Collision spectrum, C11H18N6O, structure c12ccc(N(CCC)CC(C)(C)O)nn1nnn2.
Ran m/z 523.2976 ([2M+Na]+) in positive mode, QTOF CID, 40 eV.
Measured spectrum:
abundant at m/z 273.144 [C11H18N6NaO+], 110.097 [C7H12N+].
low abundance at m/z 147.065, 97.064 [C6H9O+].
Collision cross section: 221.1
